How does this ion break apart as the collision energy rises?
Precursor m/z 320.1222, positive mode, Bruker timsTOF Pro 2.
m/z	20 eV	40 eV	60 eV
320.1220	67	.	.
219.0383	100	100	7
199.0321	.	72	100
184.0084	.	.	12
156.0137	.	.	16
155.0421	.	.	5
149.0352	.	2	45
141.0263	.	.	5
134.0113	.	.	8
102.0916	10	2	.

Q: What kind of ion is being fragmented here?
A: [M+H]+
Q: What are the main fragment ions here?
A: 219.0383 C8H6F3N2O2+, 184.0084 C7H2F2N2O2+
Q: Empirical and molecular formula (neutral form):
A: C13H16F3N3O3
Q: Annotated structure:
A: COc1cc(C(F)(F)F)ncc1NC(=O)N1CCOCC1C
